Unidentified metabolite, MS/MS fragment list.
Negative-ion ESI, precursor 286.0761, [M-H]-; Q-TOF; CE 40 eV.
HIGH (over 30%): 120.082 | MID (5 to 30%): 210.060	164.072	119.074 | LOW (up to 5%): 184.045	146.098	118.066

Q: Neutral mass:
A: 287.0827
Q: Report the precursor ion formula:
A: C12H16NO5S-
Q: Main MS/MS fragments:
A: 210.060 C10H12NO2S-; 164.072 C9H10NO2-; 120.082 C8H10N-; 119.074 C8H9N-
Q: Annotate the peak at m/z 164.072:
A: C9H10NO2-
Q: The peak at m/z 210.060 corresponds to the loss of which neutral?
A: C2H4O3
Q: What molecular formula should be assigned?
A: C12H17NO5S
Q: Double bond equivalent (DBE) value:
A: 5
Q: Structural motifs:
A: carboxylic acid, methoxy, aniline nitrogen, sulfonamide, benzene ring
Q: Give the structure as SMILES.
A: O=C(O)c1cc(C)c(C)cc1NS(=O)(=O)CCOC
